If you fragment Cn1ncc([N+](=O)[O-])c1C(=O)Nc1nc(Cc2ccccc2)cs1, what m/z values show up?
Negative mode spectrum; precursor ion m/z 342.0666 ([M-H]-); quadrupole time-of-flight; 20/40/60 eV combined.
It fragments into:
342.0671[48%] C15H12N5O3S-
215.0286[7%] C11H7N2OS-
147.0276[4%]
126.0312[100%] C4H4N3O2-
99.0206[44%]
83.9965[5%]
